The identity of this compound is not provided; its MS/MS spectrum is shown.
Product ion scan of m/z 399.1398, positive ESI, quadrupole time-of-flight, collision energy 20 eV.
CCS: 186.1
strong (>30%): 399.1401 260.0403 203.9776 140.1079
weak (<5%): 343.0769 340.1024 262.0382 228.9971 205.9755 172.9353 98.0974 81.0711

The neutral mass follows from [M+H]+ as 399.1398 - 1.0073 = 398.1325 Da.
Elemental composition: C17H27BrN4O2, +2.0 ppm, RDBE 6.
Main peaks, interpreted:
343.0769 C13H20BrN4O2+, loss of butene (C4H8)
260.0403 C9H15BrN3O+, loss of C8H13NO
203.9776 C5H7BrN3O+, loss of C12H21NO
140.1079 C8H14NO+, loss of C9H14BrN3O
Structural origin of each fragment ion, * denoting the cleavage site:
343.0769 *n1cc(Br)c(C(=O)N(C)C2CCC(NC(C)=O)CC2)n1
260.0403 *N(C)C(=O)c1nn(C(C)(C)C)cc1Br
203.9776 *N(C)C(=O)c1nn(*)cc1Br
140.1079 *C1CCC(NC(C)=O)CC1
Matched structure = 4-bromo-1-tert-butyl-N-(4-acetamidocyclohexyl)-N-methyl-1H-pyrazole-3-carboxamide, C17H27BrN4O2, CC(=O)NC1CCC(N(C)C(=O)c2nn(C(C)(C)C)cc2Br)CC1
Can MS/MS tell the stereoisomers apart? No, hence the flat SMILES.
